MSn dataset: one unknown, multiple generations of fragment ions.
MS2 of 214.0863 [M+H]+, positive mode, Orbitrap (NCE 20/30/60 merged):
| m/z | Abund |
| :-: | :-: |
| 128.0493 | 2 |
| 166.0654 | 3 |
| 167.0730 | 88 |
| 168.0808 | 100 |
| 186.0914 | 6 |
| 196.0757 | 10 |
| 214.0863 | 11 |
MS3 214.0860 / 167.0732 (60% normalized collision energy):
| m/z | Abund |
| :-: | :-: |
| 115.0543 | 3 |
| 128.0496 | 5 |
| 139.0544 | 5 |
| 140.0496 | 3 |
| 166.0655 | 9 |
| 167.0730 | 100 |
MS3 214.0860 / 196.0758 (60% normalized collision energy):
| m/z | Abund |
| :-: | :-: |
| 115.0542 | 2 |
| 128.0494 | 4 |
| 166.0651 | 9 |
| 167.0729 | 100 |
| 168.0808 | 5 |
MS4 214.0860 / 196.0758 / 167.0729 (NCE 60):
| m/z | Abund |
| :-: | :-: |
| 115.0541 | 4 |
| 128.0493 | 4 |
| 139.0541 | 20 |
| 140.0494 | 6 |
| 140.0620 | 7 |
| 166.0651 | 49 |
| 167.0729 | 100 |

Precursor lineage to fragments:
C13H12NO2+, minus CH3O2 gives C12H9N+
C13H12NO2+, minus H2O gives C13H10NO+, minus CHO gives C12H9N+
- Elemental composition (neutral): C13H11NO2
- Inferred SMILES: O=C(O)c1nc2ccccc2cc1C1CC1
